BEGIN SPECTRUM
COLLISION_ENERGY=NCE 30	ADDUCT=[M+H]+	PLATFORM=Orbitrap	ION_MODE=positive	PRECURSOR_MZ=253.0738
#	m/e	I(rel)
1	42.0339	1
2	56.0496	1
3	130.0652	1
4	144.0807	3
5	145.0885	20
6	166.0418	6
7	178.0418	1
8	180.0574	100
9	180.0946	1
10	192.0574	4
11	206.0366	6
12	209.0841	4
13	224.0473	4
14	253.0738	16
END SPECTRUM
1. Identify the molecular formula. C12H13ClN2O2
2. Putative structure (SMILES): O=C1Nc2ccc(Cl)cc2C2(CCNCC2)O1
